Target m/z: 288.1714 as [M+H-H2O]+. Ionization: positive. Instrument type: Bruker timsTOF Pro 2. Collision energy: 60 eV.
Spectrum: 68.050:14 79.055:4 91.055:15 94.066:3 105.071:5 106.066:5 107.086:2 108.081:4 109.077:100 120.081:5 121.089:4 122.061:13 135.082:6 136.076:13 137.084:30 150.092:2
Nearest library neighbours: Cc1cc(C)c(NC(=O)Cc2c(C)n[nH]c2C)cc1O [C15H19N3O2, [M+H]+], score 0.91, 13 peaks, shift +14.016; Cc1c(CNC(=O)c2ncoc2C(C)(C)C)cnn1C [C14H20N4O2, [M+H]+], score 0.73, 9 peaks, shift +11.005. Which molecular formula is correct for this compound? C16H23N3O3. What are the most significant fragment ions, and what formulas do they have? 137.084 C8H11NO+, 109.077 C6H9N2+, 91.055 C7H7+. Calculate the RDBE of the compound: 7. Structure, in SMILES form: CCOc1nc(C)ccc1C(=O)N1CC2OCCN(C)C2C1.
